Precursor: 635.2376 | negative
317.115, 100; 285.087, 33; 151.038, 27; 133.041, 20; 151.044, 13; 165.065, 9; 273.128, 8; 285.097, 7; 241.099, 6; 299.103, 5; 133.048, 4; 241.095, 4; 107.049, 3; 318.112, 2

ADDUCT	[2M-H]-
NEUTRAL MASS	318.1216
FORMULA	C16H18N2O5
FRAGMENTS	317.115 C16H17N2O5-; 299.103 C16H15N2O4-; 285.087 C15H13N2O4-; 241.099 C14H13N2O2-; 151.044 C11H5N-; 151.038 C8H7O3-; 133.041 C7H5N2O-; 107.049 C7H7O-
SMILES	COC(=O)Nc1cccc(NC(=O)C2CC=CCC2C(=O)O)c1
INSTRUMENT	Bruker timsTOF Pro 2
COLLISION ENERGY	20/40/60 eV combined
CCS	234.2
